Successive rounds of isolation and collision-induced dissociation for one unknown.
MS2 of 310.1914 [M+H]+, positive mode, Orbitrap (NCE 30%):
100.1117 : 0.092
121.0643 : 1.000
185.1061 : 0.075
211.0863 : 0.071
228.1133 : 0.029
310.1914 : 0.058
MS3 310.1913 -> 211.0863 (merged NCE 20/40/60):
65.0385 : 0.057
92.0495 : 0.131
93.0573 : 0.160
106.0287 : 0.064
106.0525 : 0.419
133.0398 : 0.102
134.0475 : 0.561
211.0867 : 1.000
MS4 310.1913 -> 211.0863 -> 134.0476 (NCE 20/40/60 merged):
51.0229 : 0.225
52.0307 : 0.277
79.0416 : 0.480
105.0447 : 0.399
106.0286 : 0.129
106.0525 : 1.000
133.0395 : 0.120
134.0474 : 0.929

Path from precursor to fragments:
C19H24N3O+ -(C6H13N)-> C13H11N2O+ -(C6H5)-> C7H6N2O+
Based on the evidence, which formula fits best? C19H23N3O. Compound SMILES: O=C(Nc1ccc(Nc2ccccc2)cc1)NC1CCCCC1.
